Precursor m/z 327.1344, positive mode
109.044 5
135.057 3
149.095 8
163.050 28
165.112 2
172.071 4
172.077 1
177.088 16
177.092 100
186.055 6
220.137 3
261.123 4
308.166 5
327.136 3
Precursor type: [M+H]+. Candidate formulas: C18H18N2O4 (+1.4 ppm), C16H20F2N2OS (+2.1 ppm), C16H15FN6O (-6.2 ppm), C8H19ClF4N6O (+8.0 ppm); 54 CHNOPSFCl formulas within 10 ppm. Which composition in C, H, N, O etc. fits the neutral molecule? C18H18N2O4. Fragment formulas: 177.092 C11H13O2+, 163.050 C8H7N2O2+, 135.057 C7H7N2O+. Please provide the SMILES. COc1cc(CNc2ccc3oc(=O)[nH]c3c2)c2c(c1)CC(C)O2. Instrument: Bruker timsTOF Pro 2. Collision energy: 20 eV. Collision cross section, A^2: 179.9.
